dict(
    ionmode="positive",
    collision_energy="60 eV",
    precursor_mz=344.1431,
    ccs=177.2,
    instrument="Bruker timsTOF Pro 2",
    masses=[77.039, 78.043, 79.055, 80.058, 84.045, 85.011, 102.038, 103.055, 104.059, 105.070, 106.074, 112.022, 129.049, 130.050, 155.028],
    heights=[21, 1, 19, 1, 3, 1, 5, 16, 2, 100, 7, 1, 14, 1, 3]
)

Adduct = [M+H]+
Formula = C18H21N3O2S
Smiles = N(C(=O)C1CCC(=O)N1Cc1ccc(C)cc1)c1scnc1CC
Name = N-(4-ethyl-1,3-thiazol-5-yl)-1-[(4-methylphenyl)methyl]-5-oxopyrrolidine-2-carboxamide
